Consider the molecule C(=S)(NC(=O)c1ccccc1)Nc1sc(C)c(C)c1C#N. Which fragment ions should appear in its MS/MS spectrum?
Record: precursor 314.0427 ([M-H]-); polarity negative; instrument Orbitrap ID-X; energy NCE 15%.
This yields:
57.9751 (5, CNS-), 120.0448 (63, C7H6NO-), 124.0220 (10, C6H6NS-), 151.0327 (100, C7H7N2S-), 176.0279 (7), 192.9889 (5, C8H5N2S2-), 255.0589 (7), 314.0417 (21, C15H12N3OS2-)
